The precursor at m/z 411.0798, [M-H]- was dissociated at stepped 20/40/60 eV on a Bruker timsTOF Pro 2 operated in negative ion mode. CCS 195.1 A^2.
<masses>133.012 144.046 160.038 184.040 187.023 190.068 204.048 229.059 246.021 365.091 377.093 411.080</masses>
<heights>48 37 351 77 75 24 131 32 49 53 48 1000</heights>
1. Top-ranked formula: C19H16F4N2O2S
2. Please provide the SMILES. O=C(Nc1cccc(C(F)(F)F)c1)C1CSC(Cc2ccccc2F)C(=O)N1
3. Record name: 6-[(2-fluorophenyl)methyl]-5-oxo-N-[3-(trifluoromethyl)phenyl]thiomorpholine-3-carboxamide
